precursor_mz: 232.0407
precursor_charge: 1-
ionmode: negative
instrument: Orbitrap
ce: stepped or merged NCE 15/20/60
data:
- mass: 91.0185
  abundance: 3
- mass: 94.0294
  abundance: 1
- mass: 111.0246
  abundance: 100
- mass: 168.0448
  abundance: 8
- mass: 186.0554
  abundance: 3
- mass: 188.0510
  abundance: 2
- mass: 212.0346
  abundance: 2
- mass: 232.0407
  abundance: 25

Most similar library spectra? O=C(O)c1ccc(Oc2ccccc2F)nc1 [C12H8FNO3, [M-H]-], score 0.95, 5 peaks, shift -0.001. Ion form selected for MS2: [M-H]-. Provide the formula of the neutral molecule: C12H8FNO3. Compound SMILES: c1(Oc2cc(C(=O)O)ccn2)ccccc1F. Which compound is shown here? 4-pyridinecarboxylic acid,2-(2-fluorophenoxy)-.
